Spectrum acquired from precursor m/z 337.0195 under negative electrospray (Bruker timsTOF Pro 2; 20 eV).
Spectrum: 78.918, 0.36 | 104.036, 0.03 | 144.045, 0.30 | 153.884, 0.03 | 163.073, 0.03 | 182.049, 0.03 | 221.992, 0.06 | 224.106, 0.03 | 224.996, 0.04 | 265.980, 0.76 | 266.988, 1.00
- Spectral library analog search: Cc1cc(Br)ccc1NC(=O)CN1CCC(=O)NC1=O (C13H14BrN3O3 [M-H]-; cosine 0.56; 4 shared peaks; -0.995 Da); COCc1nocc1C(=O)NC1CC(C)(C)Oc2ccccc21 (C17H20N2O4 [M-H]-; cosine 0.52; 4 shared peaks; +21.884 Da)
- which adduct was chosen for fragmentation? [M-H]-
- Anyone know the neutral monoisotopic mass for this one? 338.0266
- Molecular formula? C14H15BrN2O3
- Label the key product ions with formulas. 221.992 C10H9BrN-; 163.073 C10H11O2-; 78.918 Br-
- Elucidated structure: Cc1nocc1C(=O)NC(C)(CO)c1cccc(Br)c1
- What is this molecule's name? N-[2-(3-bromophenyl)-1-hydroxypropan-2-yl]-3-methyl-1,2-oxazole-4-carboxamide
